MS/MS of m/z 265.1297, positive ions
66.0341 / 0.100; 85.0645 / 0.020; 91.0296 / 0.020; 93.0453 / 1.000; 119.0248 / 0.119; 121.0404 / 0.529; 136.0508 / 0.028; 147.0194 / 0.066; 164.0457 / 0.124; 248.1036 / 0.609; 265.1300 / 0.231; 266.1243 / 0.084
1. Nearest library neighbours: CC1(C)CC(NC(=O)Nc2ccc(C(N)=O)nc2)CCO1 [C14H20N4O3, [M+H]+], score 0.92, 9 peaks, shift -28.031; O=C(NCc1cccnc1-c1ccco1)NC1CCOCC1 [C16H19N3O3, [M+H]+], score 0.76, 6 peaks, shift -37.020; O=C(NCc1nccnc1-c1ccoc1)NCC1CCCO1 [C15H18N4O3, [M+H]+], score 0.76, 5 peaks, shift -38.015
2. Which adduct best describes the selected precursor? [M+H]+
3. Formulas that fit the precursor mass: C12H16N4O3 (+0.7 ppm), C12H24O2S2 (+2.5 ppm), C7H17ClN8O (+3.9 ppm), C12H19ClF2N2 (+7.3 ppm); 13 CHNOPSFCl formulas within 10 ppm
4. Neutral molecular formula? C12H16N4O3
5. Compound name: 5-{[(3-methyloxolan-3-yl)carbamoyl]amino}pyridine-2-carboxamide
6. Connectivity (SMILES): c1(C(N)=O)ccc(NC(=O)NC2(C)CCOC2)cn1
7. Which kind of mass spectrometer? Bruker timsTOF Pro 2
8. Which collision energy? 20/40/60 eV combined
9. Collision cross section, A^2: 160.4
